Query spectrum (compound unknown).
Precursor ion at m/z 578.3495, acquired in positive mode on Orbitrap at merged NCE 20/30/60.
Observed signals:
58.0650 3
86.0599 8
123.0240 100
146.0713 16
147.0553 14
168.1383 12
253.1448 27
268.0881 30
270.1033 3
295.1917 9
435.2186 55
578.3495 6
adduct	[M+H]+
precursor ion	C33H45FN5O3+
fragments	435.2186 C25H28FN4O2+, 295.1917 C18H23N4+, 270.1033 C15H13FN3O+, 268.0881 C15H11FN3O+, 168.1383 C10H18NO+, 123.0240 C7H4FO+, 86.0599 C4H8NO+, 58.0650 C3H8N+
formula	C33H44FN5O3
smiles	CC(C)NC(=O)C1CCC(n2c(NC(=O)c3ccc(F)cc3)nc3ccc(CN4CCC(C(C)(C)O)CC4)cc32)CC1
name	Belizatinib
